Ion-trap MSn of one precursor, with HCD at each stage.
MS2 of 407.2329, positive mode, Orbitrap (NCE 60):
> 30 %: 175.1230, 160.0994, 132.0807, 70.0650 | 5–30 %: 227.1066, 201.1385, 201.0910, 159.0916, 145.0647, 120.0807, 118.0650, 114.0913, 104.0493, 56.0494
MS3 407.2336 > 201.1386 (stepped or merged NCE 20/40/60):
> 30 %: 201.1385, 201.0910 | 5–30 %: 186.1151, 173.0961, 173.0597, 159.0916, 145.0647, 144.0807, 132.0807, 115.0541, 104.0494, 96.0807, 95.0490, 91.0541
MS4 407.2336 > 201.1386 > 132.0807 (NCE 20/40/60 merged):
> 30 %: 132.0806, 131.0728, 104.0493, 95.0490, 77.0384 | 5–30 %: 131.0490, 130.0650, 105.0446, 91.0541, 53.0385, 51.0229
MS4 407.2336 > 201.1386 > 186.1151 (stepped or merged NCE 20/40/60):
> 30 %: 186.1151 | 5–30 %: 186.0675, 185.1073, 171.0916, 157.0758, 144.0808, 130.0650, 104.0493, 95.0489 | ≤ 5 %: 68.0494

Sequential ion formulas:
C25H31N2O3+ -(C12H14O3)-> C13H17N2+ -(C4H7N)-> C9H10N+
C25H31N2O3+ -(C12H14O3)-> C13H17N2+ -(CH3)-> C12H14N2+
1. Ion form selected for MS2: [M+H]+
2. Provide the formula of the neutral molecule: C25H30N2O3
3. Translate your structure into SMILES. OC(COc1ccc2oc3c(c2c1)CCCC3)CN1CCN(c2ccccc2)CC1
